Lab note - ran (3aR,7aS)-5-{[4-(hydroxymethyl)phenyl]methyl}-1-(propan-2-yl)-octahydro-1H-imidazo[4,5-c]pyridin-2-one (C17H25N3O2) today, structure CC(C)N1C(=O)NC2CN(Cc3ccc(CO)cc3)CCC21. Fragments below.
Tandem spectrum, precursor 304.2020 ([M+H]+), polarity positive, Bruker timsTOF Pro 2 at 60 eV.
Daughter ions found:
77.0394,100 "C6H5+"
79.0552,4 "C6H7+"
91.0550,81 "C7H7+"
93.0705,33 "C7H9+"
103.0548,4 "C8H7+"
105.0704,3 "C8H9+"
121.0655,7 "C8H9O+"
125.0714,2 "C6H9N2O+"
CCS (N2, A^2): 176.4
